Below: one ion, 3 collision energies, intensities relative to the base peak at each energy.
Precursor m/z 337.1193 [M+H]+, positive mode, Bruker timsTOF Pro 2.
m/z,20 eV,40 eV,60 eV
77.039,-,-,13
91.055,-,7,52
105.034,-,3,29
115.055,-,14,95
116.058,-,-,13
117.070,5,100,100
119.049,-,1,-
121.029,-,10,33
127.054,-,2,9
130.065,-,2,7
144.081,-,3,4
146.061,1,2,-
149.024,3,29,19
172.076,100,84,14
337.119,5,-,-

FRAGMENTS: 172.076 C11H10NO+; 149.024 C8H5O3+; 121.029 C7H5O2+; 105.034 C7H5O+; 91.055 C7H7+; 77.039 C6H5+
FORMULA: C19H16N2O4
SMILES: CC(NC(=O)c1cccc(C(=O)O)c1)c1ncc(-c2ccccc2)o1
